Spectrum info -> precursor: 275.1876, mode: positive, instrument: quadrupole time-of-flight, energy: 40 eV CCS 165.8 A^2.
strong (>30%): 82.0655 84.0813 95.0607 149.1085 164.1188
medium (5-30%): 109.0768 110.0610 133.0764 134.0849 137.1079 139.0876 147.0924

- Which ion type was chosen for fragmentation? [M+H]+
- Which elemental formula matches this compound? C15H22N4O
- Can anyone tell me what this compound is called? (1S,5R)-1-{7,7-dimethyl-1H,4H,5H,6H,7H,8H-pyrazolo[4,3-c]azepine-5-carbonyl}-2-azabicyclo[3.1.0]hexane
- Structure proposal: CC1(C)Cc2[nH]ncc2CN(C(=O)C23CC2CCN3)C1
